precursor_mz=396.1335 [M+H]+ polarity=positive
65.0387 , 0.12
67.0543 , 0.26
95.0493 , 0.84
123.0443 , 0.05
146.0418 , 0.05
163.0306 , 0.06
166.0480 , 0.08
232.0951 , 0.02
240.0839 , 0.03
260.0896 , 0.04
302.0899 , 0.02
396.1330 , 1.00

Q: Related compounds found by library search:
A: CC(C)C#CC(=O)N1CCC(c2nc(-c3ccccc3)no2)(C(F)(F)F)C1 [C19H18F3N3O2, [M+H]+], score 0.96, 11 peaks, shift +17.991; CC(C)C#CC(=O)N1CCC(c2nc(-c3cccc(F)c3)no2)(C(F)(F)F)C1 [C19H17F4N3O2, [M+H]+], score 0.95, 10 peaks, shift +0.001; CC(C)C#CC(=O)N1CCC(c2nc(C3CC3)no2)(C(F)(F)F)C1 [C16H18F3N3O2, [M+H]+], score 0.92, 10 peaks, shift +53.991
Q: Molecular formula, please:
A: C19H17F4N3O2
Q: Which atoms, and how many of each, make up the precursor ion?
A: C19H18F4N3O2+
Q: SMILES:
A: CC(C)C#CC(=O)N1CCC(c2nc(-c3ccc(F)cc3)no2)(C(F)(F)F)C1
Q: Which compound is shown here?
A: 1-{3-[3-(4-fluorophenyl)-1,2,4-oxadiazol-5-yl]-3-(trifluoromethyl)pyrrolidin-1-yl}-4-methylpent-2-yn-1-one
Q: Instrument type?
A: Bruker timsTOF Pro 2
Q: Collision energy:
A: 20/40/60 eV combined
Q: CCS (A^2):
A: 194.4
